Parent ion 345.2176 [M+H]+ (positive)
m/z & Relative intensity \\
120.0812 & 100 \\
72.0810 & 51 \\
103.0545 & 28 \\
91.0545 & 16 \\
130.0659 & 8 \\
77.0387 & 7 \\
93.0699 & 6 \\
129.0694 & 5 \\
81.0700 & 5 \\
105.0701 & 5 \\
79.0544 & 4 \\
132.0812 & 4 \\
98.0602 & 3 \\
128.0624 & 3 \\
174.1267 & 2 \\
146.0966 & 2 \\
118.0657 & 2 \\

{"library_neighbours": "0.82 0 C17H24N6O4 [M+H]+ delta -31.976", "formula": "C20H28N2O3", "groups": "amide; benzene ring; pyrrolidine", "smiles": "CC(OCC1CC1)C(=O)NC(Cc1ccccc1)C(=O)N1CCCC1", "instrument": "Bruker timsTOF Pro 2", "collision_energy": "60 eV", "ccs": "184.4"}
